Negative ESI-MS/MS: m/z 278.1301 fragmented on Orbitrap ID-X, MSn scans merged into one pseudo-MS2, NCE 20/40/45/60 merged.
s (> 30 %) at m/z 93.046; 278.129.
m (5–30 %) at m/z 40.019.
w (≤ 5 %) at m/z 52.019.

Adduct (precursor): [M-H]-. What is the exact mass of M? 279.1372. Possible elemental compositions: C9H19ClFN7 (-0.3 ppm), C17H17N3O (+0.8 ppm), C7H15F2N9O (+2.2 ppm); 6 CHNOPSFCl formulas within 5 ppm. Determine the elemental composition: C17H17N3O. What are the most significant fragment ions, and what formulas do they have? 93.046 C5H5N2-; 52.019 C3H2N-. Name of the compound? Ramosetron. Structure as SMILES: Cn1cc(C(=O)C2CCc3nc[nH]c3C2)c2ccccc21.
